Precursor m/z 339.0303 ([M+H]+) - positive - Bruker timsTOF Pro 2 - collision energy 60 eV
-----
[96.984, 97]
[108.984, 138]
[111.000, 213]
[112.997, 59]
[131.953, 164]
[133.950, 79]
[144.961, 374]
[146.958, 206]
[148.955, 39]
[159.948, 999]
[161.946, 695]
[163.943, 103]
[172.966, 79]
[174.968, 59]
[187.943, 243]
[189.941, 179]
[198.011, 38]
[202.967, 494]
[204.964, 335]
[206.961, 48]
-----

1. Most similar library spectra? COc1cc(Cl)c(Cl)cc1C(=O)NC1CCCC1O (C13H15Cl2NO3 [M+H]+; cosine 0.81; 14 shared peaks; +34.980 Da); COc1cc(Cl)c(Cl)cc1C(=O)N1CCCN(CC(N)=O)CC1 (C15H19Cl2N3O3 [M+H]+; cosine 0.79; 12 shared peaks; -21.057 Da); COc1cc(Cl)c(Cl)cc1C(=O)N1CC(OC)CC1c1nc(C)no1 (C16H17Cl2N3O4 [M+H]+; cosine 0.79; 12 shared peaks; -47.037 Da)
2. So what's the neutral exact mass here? 338.0225
3. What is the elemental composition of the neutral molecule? C15H12Cl2N2O3
4. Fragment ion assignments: 202.967 C8H5Cl2O2+; 159.948 C6H2Cl2O+; 144.961 C6H3Cl2+
5. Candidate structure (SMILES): COc1cc(Cl)c(Cl)cc1C(=O)Nc1cccc(C(N)=O)c1
